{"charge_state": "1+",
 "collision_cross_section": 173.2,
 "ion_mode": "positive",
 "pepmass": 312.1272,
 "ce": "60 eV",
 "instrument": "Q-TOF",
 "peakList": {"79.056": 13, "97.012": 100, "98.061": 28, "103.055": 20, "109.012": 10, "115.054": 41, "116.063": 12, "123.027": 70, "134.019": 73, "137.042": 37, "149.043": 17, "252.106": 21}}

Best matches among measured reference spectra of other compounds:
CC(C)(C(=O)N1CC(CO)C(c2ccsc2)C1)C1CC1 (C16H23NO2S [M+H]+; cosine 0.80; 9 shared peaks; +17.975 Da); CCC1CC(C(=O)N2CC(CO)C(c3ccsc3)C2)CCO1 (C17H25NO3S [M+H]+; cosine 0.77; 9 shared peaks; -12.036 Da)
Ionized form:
[M+H]+
Which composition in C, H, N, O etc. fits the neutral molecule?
C15H21NO4S
Give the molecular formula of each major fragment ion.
252.106 C13H18NO2S+; 149.043 C9H9S+; 137.042 C8H9S+; 134.019 C8H6S+; 123.027 C7H7S+; 109.012 C6H5S+; 98.061 C5H8NO+; 97.012 C5H5S+
Unsaturation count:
6
Best-matching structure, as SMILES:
COC(=O)CCCC(=O)N1CC(CO)C(c2ccsc2)C1
